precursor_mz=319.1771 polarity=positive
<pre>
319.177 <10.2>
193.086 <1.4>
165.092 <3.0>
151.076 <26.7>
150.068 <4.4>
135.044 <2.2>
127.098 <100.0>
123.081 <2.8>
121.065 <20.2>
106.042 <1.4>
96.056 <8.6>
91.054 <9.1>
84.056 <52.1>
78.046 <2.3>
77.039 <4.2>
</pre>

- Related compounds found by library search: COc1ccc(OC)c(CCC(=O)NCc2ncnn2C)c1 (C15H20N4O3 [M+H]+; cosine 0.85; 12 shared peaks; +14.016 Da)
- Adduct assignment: [M+H]+
- Predicted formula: C16H22N4O3
- Which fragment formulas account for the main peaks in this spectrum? 151.076 C9H11O2+; 127.098 C5H11N4+; 121.065 C8H9O+; 91.054 C7H7+; 84.056 C3H6N3+
- Propose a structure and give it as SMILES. [nH]1nc(C)nc1CN(C)C(=O)CCc1cc(OC)ccc1OC
- Molecule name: 3-(2,5-dimethoxyphenyl)-N-methyl-N-[(3-methyl-1H-1,2,4-triazol-5-yl)methyl]propanamide
- MS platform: Bruker timsTOF Pro 2
- CE: stepped 20/40/60 eV
- CCS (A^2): 167.9
